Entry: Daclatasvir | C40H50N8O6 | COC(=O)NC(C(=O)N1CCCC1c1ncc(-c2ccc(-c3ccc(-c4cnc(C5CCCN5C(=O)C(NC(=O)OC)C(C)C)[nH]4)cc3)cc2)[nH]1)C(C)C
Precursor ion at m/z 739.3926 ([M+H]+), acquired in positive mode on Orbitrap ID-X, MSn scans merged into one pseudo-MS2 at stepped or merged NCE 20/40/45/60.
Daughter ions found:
30-100%: [70.065, 98.060, 130.086, 287.129, 339.160, 391.192, 739.392]
5-30%: [565.294]
